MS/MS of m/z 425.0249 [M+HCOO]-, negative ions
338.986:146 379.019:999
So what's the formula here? C18H13BrN4O
Which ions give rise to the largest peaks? 379.019 C18H12BrN4O-
Class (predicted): Organoheterocyclic compounds > Diazanaphthalenes > Benzodiazines
Moieties: amide, aniline nitrogen, benzene ring, pyrimidine, aryl bromide, alkyne
SMILES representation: CC#CC(=O)Nc1ccc2ncnc(Nc3cccc(Br)c3)c2c1
Instrument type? Orbitrap ID-X
CE: NCE 20
